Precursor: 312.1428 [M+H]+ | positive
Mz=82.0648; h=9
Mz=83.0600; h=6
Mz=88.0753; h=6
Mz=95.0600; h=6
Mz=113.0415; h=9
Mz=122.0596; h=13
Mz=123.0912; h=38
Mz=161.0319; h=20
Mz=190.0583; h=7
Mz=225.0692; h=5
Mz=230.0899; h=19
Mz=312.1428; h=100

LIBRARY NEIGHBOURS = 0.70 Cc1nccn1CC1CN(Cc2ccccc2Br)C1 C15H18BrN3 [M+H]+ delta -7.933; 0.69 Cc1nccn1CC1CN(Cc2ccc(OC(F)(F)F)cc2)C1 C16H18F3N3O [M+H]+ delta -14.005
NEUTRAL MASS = 311.1358
CANDIDATE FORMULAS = C16H22FNO2S (0.0 ppm), C14H16F3N5 (-0.8 ppm), C19H21NOS (+3.7 ppm); 13 CHNOPSFCl formulas within 5 ppm
FORMULA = C14H16F3N5
FRAGMENTS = 230.0899 C10H11F3N3+; 190.0583 C7H7F3N3+; 161.0319 C6H4F3N2+; 123.0912 C7H11N2+; 95.0600 C5H7N2+; 83.0600 C4H7N2+
SMILES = Cc1nc(N2CC(Cn3ccnc3C)C2)cc(C(F)(F)F)n1
INSTRUMENT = Orbitrap ID-X
COLLISION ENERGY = stepped or merged NCE 20/45/60
